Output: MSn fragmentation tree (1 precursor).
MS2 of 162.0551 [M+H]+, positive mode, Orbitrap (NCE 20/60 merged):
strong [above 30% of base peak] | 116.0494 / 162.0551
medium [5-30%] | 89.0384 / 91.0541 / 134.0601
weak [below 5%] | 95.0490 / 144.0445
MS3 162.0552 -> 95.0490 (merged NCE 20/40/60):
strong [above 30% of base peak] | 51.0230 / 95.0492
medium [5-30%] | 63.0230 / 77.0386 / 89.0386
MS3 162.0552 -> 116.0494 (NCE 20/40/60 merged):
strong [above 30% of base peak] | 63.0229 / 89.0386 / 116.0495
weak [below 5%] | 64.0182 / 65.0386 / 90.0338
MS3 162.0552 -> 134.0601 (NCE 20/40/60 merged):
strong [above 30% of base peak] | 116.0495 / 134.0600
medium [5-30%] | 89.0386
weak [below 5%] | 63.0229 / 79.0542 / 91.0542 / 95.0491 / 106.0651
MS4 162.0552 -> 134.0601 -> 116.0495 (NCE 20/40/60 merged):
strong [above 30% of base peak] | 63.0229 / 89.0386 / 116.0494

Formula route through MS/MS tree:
C9H8NO2+ -(CH2O2)-> C8H6N+
C9H8NO2+ -(CO)-> C8H8NO+ -(H2O)-> C8H6N+
Q: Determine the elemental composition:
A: C9H7NO2
Q: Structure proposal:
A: O=c1[nH]ccc2c(O)cccc12
Q: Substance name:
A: 1,5-isoquinolinediol
